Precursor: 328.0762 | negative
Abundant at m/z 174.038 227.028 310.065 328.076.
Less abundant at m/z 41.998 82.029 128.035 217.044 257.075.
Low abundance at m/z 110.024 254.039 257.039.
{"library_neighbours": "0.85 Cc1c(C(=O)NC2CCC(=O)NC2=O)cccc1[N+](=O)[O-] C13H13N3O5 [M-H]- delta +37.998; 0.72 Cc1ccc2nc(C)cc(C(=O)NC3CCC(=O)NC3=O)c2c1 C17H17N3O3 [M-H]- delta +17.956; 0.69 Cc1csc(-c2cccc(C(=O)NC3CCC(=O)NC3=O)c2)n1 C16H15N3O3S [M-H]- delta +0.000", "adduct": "[M-H]-", "candidate_formulas": "C16H15N3O3S (+0.2 ppm), C8H16F5N3O3S (+0.7 ppm), C13H13F6NO2 (-4.8 ppm), C14H20NO4PS (-4.8 ppm); 37 CHNOPSFCl formulas within 5 ppm", "formula": "C16H15N3O3S", "precursor_ion": "C16H14N3O3S-", "neutral_losses": "H2O (water) to 310.065", "name": "N-(2,6-dioxopiperidin-3-yl)-2-methyl-6-(thiophen-2-yl)pyridine-3-carboxamide", "smiles": "Cc1nc(-c2cccs2)ccc1C(=O)NC1CCC(=O)NC1=O", "instrument": "Orbitrap ID-X, MSn scans merged into one pseudo-MS2", "collision_energy": "stepped or merged NCE 20/30/40/60"}
